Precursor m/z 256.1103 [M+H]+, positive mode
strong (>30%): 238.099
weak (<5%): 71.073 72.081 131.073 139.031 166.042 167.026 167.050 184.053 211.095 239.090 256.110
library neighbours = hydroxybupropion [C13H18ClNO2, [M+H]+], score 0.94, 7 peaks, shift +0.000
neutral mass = 255.1026
formula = C13H18ClNO2
precursor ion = C13H19ClNO2+
class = Organoheterocyclic compounds > Oxazinanes
smiles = CC1NC(C)(C)COC1(O)c1cccc(Cl)c1
name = Radafaxine
instrument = Orbitrap ID-X
collision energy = NCE 20
